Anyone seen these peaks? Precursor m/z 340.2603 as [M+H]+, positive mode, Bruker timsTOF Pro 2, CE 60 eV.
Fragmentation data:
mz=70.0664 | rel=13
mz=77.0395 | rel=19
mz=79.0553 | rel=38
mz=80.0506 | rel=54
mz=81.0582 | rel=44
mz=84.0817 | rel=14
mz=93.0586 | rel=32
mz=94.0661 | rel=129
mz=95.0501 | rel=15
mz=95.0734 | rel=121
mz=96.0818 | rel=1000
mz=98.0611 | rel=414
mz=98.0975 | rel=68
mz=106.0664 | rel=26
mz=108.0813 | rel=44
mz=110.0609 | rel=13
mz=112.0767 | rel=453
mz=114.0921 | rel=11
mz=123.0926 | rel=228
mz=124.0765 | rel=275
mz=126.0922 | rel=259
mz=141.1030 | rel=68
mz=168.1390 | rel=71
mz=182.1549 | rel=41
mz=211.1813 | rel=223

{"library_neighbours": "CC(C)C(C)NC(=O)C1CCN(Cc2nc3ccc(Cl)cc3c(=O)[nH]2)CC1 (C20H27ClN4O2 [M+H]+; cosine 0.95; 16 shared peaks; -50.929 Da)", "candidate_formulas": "C15H34FN3O4 (-0.9 ppm), C18H33N3O3 (+2.5 ppm), C18H33F4N (-5.6 ppm), C11H30FN9O2 (+7.0 ppm); 13 CHNOPSFCl formulas within 10 ppm", "formula": "C18H33N3O3", "fragments": "112.0767 C6H10NO+, 98.0611 C5H8NO+, 96.0818 C6H10N+", "smiles": "CC(C)C(C)NC(=O)C1CCN(CC(=O)NC2CCOCC2)CC1", "name": "N-(3-methylbutan-2-yl)-1-{[(oxan-4-yl)carbamoyl]methyl}piperidine-4-carboxamide"}
